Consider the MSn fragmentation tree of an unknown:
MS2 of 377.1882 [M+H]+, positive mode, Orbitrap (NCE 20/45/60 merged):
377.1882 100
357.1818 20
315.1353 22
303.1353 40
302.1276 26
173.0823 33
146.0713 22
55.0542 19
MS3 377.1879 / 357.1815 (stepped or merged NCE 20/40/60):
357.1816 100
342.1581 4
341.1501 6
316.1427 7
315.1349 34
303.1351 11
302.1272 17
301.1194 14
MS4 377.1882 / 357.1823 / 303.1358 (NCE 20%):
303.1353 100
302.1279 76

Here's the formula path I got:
C21H22FN6+, minus FH gives C21H21N6+, minus C4H6 gives C17H15N6+
Formula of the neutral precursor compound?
C21H21FN6
Structure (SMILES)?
Cc1c(F)c(Nc2ccc(-c3cn(C)cn3)cn2)cc2c1ncn2CC1CC1
